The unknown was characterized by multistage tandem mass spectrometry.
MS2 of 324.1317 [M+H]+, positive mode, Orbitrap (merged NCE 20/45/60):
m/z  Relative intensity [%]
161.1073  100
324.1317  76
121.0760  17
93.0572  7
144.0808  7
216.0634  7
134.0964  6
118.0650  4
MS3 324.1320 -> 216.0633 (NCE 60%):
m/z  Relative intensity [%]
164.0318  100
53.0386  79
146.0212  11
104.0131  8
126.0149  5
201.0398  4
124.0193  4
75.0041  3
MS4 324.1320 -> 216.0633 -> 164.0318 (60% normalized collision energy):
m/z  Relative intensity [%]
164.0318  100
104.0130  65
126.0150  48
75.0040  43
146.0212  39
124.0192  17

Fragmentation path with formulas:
C16H17F3N3O+ -(C6H8N2)-> C10H9F3NO+ -(C4H4)-> C6H5F3NO+
Based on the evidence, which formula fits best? C16H16F3N3O. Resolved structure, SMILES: Cc1cc(N2CCC(Oc3ccc(C(F)(F)F)cn3)C2)ccn1.
